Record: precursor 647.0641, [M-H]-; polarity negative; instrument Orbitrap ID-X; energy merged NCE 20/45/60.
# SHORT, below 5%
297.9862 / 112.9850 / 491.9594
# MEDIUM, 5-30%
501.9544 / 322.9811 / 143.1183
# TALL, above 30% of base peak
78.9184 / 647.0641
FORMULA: C31H30Br2N4O2
SMILES: CCN(CC)CCC(=O)N1N=C(c2c(-c3ccccc3)c3cc(Br)ccc3[nH]c2=O)CC1c1ccc(Br)cc1
